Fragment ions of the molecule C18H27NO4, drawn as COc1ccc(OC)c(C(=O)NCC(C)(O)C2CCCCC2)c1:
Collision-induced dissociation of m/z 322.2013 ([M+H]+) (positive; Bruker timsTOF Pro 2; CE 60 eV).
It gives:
- strong [> 30 %]: 77.039 [C6H5+], 92.026 [C6H4O+], 107.014, 122.037 [C7H6O2+], 150.032, 165.056 [C9H9O3+]
- medium [5–30 %]: 79.019, 79.055 [C6H7+], 81.071 [C6H9+], 94.042 [C6H6O+], 107.051 [C7H7O+], 109.065 [C7H9O+]
